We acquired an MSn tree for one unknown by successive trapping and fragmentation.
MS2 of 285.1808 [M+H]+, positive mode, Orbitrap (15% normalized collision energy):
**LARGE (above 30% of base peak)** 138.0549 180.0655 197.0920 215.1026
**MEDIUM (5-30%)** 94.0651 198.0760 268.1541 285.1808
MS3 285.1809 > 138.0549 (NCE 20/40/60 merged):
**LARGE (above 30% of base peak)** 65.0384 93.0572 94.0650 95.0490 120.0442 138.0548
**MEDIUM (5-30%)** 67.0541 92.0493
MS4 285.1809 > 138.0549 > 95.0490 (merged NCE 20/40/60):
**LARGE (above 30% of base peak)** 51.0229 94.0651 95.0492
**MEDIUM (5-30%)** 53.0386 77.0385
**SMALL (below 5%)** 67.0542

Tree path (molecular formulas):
C14H25N2O4+ -(C7H17NO2)-> C7H8NO2+ -(CHNO)-> C6H7O+
FORMULA	C14H24N2O4
CLASS	Organic acids and derivatives > Carboxylic acids and derivatives > Amino acids, peptides, and analogues
NAME	Oseltamivir acid
SMILES	CCC(CC)OC1C=C(C(=O)O)CC(N)C1NC(C)=O
